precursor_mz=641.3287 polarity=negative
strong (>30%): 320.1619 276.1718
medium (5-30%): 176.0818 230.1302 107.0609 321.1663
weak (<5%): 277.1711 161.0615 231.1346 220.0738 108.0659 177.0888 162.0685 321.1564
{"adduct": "[2M-H]-", "formula": "C16H23N3O4", "fragments": "320.1619 C16H22N3O4-, 276.1718 C15H22N3O2-, 176.0818 C9H10N3O-", "smiles": "CCOC1CC(NC(=O)c2cc(C3CC3)[nH]n2)(C(=O)O)C1(C)C", "instrument": "Bruker timsTOF Pro 2", "collision_energy": "stepped 20/40/60 eV", "ccs": "280.4"}
